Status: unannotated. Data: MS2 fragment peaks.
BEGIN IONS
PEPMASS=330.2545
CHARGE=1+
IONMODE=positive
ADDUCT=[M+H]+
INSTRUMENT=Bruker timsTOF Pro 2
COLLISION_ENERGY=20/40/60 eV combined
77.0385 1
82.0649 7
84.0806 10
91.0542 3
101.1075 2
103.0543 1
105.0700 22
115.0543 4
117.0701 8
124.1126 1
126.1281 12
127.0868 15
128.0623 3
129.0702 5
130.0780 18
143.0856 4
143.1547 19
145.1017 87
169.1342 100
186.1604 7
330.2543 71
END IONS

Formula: C20H31N3O
Smiles: N1(C(C)C)CCC(CNC(=O)NC2CCCc3ccc(C)cc32)C1
